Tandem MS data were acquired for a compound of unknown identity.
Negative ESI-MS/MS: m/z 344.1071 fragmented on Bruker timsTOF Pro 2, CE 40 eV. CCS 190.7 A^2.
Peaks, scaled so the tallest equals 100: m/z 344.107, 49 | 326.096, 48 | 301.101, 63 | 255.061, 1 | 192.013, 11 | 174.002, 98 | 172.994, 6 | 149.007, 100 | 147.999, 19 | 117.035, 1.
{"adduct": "[M-H]-", "formula": "C17H19N3O3S", "smiles": "c1c(-c2csc(C3CCCN(C(C)=O)C3)n2)ccc(O)c1C(N)=O"}
